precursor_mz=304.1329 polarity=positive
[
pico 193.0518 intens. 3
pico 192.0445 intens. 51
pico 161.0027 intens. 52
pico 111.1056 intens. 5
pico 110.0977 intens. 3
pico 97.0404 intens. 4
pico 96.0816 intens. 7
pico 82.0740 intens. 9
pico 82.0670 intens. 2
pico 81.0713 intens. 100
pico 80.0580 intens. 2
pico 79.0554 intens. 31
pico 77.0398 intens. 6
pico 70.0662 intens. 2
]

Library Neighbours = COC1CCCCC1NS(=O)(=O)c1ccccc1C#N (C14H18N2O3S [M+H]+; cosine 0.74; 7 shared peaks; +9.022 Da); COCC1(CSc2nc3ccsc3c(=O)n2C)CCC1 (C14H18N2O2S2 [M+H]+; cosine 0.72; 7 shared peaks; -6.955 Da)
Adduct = [M+H]+
Formula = C12H21N3O4S
Fragments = 192.0445 C5H10N3O3S+; 161.0027 C4H5N2O3S+; 111.1056 C7H13N+; 97.0404 C4H5N2O+; 96.0816 C6H10N+; 81.0713 C6H9+; 79.0554 C6H7+; 77.0398 C6H5+
Smiles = Cc1onc(N)c1S(=O)(=O)N(C)C1CCC(OC)CC1
Instrument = Bruker timsTOF Pro 2
Collision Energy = 40 eV
Ccs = 171.0
